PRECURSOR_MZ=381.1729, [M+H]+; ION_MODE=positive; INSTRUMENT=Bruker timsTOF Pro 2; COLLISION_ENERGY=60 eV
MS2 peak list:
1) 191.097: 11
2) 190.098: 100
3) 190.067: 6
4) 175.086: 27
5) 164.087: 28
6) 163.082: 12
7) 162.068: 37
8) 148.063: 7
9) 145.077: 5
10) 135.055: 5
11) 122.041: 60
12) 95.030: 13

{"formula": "C21H21FN4O2", "rdbe": "13", "smiles": "Cc1cc(=O)c(-c2noc(C3CCN(c4ccccc4F)C3)n2)c2n1CCC2"}
